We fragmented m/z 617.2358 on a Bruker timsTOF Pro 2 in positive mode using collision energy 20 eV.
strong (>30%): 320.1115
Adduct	[2M+Na]+
Neutral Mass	297.1226
Formula	C15H15N5O2
Fragments	320.1115 C15H15N5NaO2+
